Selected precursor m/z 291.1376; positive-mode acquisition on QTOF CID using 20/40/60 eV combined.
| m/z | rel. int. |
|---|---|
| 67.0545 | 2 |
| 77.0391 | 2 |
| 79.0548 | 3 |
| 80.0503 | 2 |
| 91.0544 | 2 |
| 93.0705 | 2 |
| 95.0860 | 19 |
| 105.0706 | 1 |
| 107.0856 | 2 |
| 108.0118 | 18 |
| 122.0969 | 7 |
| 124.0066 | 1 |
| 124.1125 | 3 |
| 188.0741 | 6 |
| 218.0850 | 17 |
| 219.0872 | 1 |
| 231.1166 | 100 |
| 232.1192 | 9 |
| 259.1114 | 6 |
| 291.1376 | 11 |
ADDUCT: [M+H]+
PRECURSOR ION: C12H23N2O4S+
FORMULA: C12H22N2O4S
RDBE: 3
SMILES: O(C)C(=O)C12CCCCC1CN(S(=O)(=O)N(C)C)C2
